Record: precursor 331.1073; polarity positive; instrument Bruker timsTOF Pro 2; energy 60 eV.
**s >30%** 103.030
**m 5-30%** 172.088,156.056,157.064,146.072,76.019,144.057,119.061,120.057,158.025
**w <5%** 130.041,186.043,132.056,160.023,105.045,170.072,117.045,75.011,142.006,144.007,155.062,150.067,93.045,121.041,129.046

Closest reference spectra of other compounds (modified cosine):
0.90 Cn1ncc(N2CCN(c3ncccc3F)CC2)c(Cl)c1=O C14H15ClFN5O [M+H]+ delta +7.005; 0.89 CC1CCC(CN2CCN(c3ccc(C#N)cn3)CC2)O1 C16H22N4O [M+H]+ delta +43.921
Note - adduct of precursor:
[M+H]+
Formula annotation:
C15H15ClN6O
Structure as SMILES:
Cn1ncc(N2CCN(c3cc(C#N)ccn3)CC2)c(Cl)c1=O
